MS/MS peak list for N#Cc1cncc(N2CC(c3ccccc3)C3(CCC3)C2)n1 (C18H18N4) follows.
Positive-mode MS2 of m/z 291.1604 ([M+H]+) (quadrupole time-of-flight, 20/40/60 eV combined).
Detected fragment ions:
77.0141 14 C4HN2+
79.0296 5 C4H3N2+
91.0547 15 C7H7+
104.0248 15 C5H2N3+
106.0404 23 C5H4N3+
115.0546 4 C9H7+
128.0623 8 C10H8+
129.0701 9 C10H9+
133.0515 100 C6H5N4+
141.0703 3 C11H9+
263.1296 5 C16H15N4+
291.1609 74 C18H19N4+
Ion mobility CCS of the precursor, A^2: 175.7
